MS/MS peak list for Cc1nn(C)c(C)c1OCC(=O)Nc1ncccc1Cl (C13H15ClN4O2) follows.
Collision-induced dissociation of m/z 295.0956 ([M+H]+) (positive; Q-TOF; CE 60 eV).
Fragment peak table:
# above 30% of base peak
93.045 111.995 128.014 141.022
# 5-30%
76.019 78.034 98.060 101.003 105.045 110.084 127.087 169.017
